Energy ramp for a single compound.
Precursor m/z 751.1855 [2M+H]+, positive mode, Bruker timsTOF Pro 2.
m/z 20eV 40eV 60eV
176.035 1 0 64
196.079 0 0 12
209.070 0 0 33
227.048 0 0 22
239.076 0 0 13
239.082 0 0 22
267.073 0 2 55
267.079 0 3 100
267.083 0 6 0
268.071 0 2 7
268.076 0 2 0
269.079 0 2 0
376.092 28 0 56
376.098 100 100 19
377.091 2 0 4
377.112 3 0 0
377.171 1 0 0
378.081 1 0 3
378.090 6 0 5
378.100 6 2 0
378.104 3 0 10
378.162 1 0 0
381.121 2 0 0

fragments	239.082 C14H11N2O2+; 227.048 C9H11N2O3S+; 176.035 C9H6NO3+
formula	C17H17N3O5S
smiles	CN(C)S(=O)(=O)c1cccc(NC(=O)c2ccc3c(c2)OCC(=O)N3)c1
